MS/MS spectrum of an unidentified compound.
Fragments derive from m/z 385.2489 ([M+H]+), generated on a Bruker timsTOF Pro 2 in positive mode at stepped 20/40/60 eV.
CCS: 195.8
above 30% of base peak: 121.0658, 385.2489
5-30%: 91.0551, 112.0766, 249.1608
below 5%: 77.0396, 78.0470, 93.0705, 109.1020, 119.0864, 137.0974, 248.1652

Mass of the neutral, [M+H]+ basis: 385.2489 - 1.0073 = 384.2416 Da
Of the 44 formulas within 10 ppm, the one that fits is C23H32N2O3 (+0.9 ppm, RDBE 9).
Which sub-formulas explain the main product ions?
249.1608 C14H21N2O2+, loss of C9H12O
121.0658 C8H9O+, loss of C15H24N2O2; methoxybenzyl
119.0864 C9H11+, loss of C14H22N2O3
112.0766 C6H10NO+, loss of C17H23NO2
91.0551 C7H7+, loss of C16H26N2O3; benzyl/tropylium
Annotated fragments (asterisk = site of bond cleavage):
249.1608 *N1CCC(C(=O)NCc2ccc(OC)cc2)CC1
121.0658 *Cc1ccc(OC)cc1
91.0551 *Cc1ccc(*)cc1
The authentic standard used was 1-(2-cyclopentylcyclopropanecarbonyl)-N-[(4-methoxyphenyl)methyl]piperidine-4-carboxamide, C23H32N2O3, SMILES c1(CNC(=O)C2CCN(C(=O)C3CC3C3CCCC3)CC2)ccc(OC)cc1.
